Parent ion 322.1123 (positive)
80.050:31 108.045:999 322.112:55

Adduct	[M+H]+
Candidate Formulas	C12H18F2N3O3P (-1.1 ppm), C16H17ClFN3O (+1.9 ppm), C13H23NO4S2 (-5.7 ppm), C17H12FN5O (+7.6 ppm), C9H16FN7O3S (+9.6 ppm); 50 CHNOPSFCl formulas within 10 ppm
Formula	C16H17ClFN3O
Precursor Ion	C16H18ClFN3O+
Fragments	108.045 C6H6NO+; 80.050 C5H6N+
Smiles	Cc1[nH]ccc1C(=O)NC1CCN(c2ccc(F)c(Cl)c2)C1
Name	N-[1-(3-chloro-4-fluorophenyl)pyrrolidin-3-yl]-2-methyl-1H-pyrrole-3-carboxamide
Instrument	Bruker timsTOF Pro 2
Collision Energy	stepped 20/40/60 eV
Ccs	176.0
